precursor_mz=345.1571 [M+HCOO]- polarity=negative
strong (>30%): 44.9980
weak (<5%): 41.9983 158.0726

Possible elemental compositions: C8H22ClFN8O (-0.1 ppm), C16H20N4O2 (+0.9 ppm), C9H20N10S (-1.4 ppm), C11H21ClN8 (+3.8 ppm); 12 CHNOPSFCl formulas within 5 ppm
Molecular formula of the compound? C16H20N4O2
Can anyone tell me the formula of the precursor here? C17H21N4O4-
Which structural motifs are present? amide, alcohol, pyridine, pyrazole
Proposed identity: 5-(1-methyl-1H-pyrazol-4-yl)-N-[(1r,4r)-4-hydroxycyclohexyl]pyridine-3-carboxamide
Structure, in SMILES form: Cn1cc(-c2cncc(C(=O)NC3CCC(O)CC3)c2)cn1
Which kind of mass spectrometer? Orbitrap ID-X
Which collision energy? NCE 60
